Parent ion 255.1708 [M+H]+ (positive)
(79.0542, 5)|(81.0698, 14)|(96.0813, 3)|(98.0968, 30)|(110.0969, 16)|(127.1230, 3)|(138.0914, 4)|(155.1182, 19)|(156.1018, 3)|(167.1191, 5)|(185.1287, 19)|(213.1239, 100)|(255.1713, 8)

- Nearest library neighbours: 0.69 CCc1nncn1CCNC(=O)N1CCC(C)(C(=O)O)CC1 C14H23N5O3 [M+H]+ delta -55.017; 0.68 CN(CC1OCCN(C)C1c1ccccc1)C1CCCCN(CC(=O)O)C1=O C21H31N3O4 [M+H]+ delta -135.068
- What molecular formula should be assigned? C13H22N2O3
- Which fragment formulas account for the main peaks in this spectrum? 213.1239 C10H17N2O3+; 185.1287 C9H17N2O2+; 167.1191 C9H15N2O+; 155.1182 C8H15N2O+; 110.0969 C7H12N+; 98.0968 C6H12N+; 81.0698 C6H9+; 79.0542 C6H7+
- Which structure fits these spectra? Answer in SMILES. CC(C)OCC(=O)N1CC(=O)NC2CCCCC21
- Instrument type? Bruker timsTOF Pro 2
- CE: 20/40/60 eV combined
- CCS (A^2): 163.0
